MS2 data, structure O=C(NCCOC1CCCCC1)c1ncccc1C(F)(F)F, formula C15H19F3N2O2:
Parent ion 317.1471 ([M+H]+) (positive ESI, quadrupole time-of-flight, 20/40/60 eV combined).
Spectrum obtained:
83.085:4 103.029:5 126.015:9 131.024:4 146.022:67 153.027:23 173.033:44 174.017:11 217.059:100 235.070:49
